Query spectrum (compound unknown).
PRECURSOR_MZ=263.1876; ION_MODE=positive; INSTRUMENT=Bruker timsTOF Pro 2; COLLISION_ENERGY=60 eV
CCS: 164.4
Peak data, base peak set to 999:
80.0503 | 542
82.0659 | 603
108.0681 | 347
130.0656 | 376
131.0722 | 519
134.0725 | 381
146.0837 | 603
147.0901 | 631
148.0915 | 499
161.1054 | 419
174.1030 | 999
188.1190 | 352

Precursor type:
[M+H]+
Formula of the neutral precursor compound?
C14H22N4O
Deduced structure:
CC1CN(c2ncnc3c2CN(C)CC3)CC1CO
Name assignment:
rac-[(3R,4R)-4-methyl-1-{6-methyl-5H,6H,7H,8H-pyrido[4,3-d]pyrimidin-4-yl}pyrrolidin-3-yl]methanol
